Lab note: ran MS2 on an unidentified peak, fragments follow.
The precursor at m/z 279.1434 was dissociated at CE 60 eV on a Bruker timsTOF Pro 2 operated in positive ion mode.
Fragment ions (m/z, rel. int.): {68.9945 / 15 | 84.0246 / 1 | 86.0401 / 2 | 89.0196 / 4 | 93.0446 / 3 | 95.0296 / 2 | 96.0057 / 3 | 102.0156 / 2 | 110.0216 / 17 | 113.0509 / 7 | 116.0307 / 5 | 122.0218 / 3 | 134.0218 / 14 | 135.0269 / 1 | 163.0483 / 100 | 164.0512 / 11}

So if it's [M+H]+, the molecule itself is 279.1434 - 1.0073 = 278.1361 Da.
10 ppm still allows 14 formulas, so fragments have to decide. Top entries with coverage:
C11H17F3N4O +2.4 ppm, 94%
C9H14N10O +3.3 ppm, 77%
C9H22N6S2 +5.0 ppm, 71%
C13H18N4O3 -6.4 ppm, 74%
Peak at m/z 68.9945: consistent with CF3+ from C11H17F3N4O, impossible for C9H14N10O.
The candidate C11H17F3N4O wins on explained fragment intensity; error +2.4 ppm, RDBE 4.
Identify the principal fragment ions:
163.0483 C6H6F3N2+, loss of C5H12N2O
134.0218 C5H3F3N+, loss of C6H15N3O
116.0307 C5H4F2N+, loss of C6H14FN3O
113.0509 C5H6FN2+, loss of C6H12F2N2O
93.0446 C5H5N2+, loss of C6H13F3N2O
68.9945 CF3+, loss of C10H18N4O
Pieces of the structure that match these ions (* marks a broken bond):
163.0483 *Cc1cn(C)nc1C(F)(F)F
93.0446 *Cc1cn(C)nc1*
68.9945 *C(F)(F)F
It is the C11H17F3N4O compound drawn as CCC(N)C(=O)N(C)Cc1cn(C)nc1C(F)(F)F.
